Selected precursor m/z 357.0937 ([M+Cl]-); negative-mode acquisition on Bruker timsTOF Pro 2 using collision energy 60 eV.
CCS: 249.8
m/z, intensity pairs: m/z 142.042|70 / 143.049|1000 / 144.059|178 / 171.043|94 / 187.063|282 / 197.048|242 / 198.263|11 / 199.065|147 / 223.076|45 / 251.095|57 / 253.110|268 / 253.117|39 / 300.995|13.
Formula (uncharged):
C15H16F2N4O2
SMILES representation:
C1CN(C(=O)c2cccc(-c3ncn[nH]3)c2)CCC1(O)C(F)F
Title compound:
4-(difluoromethyl)-1-[3-(1H-1,2,4-triazol-5-yl)benzoyl]piperidin-4-ol
